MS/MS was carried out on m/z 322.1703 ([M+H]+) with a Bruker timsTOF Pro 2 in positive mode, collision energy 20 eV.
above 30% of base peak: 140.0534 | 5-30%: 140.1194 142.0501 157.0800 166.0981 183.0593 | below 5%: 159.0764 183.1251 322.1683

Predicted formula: C15H23N5OS
Elucidated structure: CCc1nc(C(C)NC(=O)NCCCc2cnn(C)c2)cs1
